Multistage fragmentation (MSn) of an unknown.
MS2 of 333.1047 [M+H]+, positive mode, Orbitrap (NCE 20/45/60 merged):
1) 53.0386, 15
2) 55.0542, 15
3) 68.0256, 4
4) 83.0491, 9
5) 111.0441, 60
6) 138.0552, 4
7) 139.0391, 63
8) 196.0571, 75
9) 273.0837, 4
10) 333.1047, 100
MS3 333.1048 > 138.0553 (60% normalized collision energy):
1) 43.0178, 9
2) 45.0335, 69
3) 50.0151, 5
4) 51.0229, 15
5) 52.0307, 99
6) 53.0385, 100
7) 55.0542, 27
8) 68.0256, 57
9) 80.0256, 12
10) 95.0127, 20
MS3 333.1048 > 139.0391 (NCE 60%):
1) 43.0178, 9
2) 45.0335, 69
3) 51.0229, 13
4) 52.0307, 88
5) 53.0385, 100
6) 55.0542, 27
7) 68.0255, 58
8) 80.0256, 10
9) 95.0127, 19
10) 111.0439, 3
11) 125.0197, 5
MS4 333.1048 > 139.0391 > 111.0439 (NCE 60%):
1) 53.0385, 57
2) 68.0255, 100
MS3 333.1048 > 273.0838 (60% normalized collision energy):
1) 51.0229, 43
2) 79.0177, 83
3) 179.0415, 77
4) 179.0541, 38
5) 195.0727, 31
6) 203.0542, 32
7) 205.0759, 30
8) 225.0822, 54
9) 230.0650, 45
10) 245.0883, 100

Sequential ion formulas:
C17H15F2N2O3+ -(C10H7F2NO)-> C7H8NO2+
C17H15F2N2O3+ -(C10H8F2N2)-> C7H7O3+ -(CO)-> C6H7O2+
C17H15F2N2O3+ -(C2H4O2)-> C15H11F2N2O+
{"formula": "C17H14F2N2O3", "class": "Organoheterocyclic compounds > Quinolines and derivatives > Haloquinolines", "smiles": "COCc1ccc(C(=O)Nc2cc(C)nc3c(F)cc(F)cc23)o1"}
